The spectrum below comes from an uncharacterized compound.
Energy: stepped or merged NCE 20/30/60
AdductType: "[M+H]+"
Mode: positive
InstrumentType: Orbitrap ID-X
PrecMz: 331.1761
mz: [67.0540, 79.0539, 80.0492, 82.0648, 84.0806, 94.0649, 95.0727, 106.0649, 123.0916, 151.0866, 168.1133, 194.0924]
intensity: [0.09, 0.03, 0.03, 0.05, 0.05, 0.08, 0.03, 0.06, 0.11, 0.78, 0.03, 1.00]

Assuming [M+H]+, subtracting the adduct gives 331.1761 - 1.0073 = 330.1688 Da for the neutral.
5 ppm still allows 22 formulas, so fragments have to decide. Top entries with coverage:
C17H22N4O3 -1.1 ppm, 100%
C12H23ClN8O +1.5 ppm, 100%
C11H23N8O2P +2.0 ppm, 100%
C10H22N10OS -3.2 ppm, 100%
Candidate C17H22N4O3 preferred (-1.1 ppm, RDBE 9); candidates such as C12H23ClN8O achieve the same coverage only with more heteroatom kinds.
The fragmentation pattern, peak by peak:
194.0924 C9H12N3O2+, loss of C8H11NO
168.1133 C8H14N3O+, loss of C9H9NO2
151.0866 C8H11N2O+, loss of C9H12N2O2
123.0916 C7H11N2+, loss of C10H12N2O3
106.0649 C7H8N+, loss of C10H15N3O3
94.0649 C6H8N+, loss of C11H15N3O3
84.0806 C5H10N+, loss of C12H13N3O3; tetrahydropyridinium (piperidine type)
82.0648 C5H8N+, loss of C12H15N3O3
67.0540 C5H7+, loss of C12H16N4O3
Fragment-to-structure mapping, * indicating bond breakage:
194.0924 *C(=O)N1CCC(c2cc(N)on2)CC1
168.1133 *N1CCC(c2cc(N)on2)CC1
106.0649 *Nc1cc(C)ccc1*
84.0806 *C1CCN(*)CC1
Hit: 4-(5-AMINO-1,2-OXAZOL-3-YL)-N-(2-METHOXY-5-METHYLPHENYL)PIPERIDINE-1-CARBOXAMIDE, C17H22N4O3, O(C)c1ccc(C)cc1NC(=O)N1CCC(c2cc(N)on2)CC1
